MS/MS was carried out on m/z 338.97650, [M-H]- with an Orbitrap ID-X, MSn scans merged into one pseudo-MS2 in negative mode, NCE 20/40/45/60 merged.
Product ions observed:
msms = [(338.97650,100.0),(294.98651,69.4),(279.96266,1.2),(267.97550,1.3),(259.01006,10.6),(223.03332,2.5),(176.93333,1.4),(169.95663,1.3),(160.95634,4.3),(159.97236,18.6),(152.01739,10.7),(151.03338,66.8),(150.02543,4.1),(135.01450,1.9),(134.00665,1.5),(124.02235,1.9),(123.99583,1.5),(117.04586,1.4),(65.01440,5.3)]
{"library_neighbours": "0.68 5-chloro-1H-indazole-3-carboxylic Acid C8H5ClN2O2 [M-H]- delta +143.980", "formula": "C14H10Cl2N2O2S", "precursor_ion": "C14H9Cl2N2O2S-", "smiles": "Cc1sc2[nH]c(=O)n(-c3ccc(Cl)c(Cl)c3)c(=O)c2c1C"}
